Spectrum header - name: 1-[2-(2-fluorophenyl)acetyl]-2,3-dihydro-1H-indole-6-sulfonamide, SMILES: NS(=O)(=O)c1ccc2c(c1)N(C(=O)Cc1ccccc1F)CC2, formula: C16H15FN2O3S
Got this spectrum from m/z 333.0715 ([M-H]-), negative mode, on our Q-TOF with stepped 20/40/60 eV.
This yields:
79.9816: 15 H2NO2S-
117.0587: 7 C8H7N-
133.0769: 7
135.0254: 26 C8H4FO-
181.0207: 9
195.0234: 6 C8H7N2O2S-
197.0394: 100
333.0714: 18 C16H14FN2O3S-
CCS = 175.0
